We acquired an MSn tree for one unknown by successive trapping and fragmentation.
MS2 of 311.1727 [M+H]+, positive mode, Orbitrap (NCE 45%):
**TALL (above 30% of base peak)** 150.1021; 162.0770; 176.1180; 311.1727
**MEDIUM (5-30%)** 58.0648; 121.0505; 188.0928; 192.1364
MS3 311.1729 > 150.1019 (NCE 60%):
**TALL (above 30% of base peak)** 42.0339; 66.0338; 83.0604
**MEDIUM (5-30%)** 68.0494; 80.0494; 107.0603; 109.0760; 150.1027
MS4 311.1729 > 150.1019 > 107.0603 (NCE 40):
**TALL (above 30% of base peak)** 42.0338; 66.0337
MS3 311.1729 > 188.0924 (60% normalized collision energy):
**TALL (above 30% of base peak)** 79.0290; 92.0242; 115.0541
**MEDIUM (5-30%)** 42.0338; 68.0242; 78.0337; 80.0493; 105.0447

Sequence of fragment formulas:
C15H19N8+ -(C7H7N5)-> C8H12N3+ -(C2H5N)-> C6H7N2+
C15H19N8+ -(C6H9N3)-> C9H10N5+
Question: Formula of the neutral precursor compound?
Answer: C15H18N8
Question: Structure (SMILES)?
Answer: n1c(N2CCN(c3cc(C)nc(C)n3)CC2)ccc2nncn12
